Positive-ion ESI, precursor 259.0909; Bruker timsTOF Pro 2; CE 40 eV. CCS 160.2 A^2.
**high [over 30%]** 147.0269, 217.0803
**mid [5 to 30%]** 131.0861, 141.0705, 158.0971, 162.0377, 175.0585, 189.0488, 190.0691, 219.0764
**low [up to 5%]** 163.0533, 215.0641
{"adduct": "[M+H]+", "formula": "C14H14N2OS", "rdbe": "9", "name": "N-[4-(2,3-dihydro-1H-inden-5-yl)-1,3-thiazol-2-yl]acetamide", "smiles": "CC(=O)Nc1nc(-c2ccc3c(c2)CCC3)cs1"}
